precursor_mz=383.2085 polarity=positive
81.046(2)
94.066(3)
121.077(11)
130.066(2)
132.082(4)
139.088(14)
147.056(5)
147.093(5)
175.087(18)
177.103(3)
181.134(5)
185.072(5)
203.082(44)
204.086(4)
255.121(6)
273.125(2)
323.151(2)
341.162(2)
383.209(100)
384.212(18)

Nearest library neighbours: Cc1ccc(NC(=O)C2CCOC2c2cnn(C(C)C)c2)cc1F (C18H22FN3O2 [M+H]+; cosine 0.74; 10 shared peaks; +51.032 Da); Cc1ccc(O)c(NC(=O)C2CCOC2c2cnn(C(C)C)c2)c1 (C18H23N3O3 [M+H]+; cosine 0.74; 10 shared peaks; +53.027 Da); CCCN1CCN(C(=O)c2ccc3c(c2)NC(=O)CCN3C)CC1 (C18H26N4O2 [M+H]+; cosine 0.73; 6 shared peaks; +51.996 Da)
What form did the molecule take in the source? [M+H]+
What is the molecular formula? C21H26N4O3
Composition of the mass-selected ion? C21H27N4O3+
Best-matching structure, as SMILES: N1C(=O)CCCc2cc(NC(=O)C3CCOC3c3cnn(C(C)C)c3)ccc21
Instrument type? Bruker timsTOF Pro 2
Energy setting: stepped 20/40/60 eV
Collision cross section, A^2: 209.8
